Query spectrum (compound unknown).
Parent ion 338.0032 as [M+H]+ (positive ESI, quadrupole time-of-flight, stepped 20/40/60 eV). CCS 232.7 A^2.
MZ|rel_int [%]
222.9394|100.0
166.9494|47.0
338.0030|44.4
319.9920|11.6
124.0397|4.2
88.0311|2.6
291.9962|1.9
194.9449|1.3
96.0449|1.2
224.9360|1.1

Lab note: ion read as [M+H]+, so M = 338.0032 - 1.0073 = 336.9959 Da.
The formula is C14H12BrNO4 (+2.8 ppm, RDBE 9).
Product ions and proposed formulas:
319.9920 C14H11BrNO3+, loss of water (H2O)
222.9394 C9H4BrO2+, loss of C5H9NO2
166.9494 C7H4Br+, loss of C7H9NO4
124.0397 C6H6NO2+, loss of C8H7BrO2
ID: O=C(O)C1CCN(C(=O)c2cc3cccc(Br)c3o2)C1  FORMULA: C14H12BrNO4
